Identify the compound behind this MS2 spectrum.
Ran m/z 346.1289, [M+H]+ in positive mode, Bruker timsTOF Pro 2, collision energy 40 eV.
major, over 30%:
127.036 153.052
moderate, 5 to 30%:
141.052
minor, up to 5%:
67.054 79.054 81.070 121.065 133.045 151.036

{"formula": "C16H21F2NO3S", "smiles": "CCS(=O)(=O)CC(=O)NCC1(c2c(F)cccc2F)CCCC1", "name": "N-{[1-(2,6-difluorophenyl)cyclopentyl]methyl}-2-(ethanesulfonyl)acetamide"}
